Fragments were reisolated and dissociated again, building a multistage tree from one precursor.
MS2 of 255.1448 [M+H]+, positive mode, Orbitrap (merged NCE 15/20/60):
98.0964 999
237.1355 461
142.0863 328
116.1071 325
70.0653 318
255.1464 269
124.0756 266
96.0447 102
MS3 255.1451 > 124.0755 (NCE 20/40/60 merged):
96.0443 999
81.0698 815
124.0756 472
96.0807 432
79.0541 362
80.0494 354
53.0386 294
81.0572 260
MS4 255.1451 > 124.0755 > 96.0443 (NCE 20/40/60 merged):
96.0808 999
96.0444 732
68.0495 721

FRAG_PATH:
C11H19N4O3+ -(C4H9N3O2)-> C7H10NO+ -(C2H4)-> C5H6NO+
FORMULA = C11H18N4O3
SMILES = C1CN(C(=O)NCc2noc(C)n2)CC(C)(O)C1
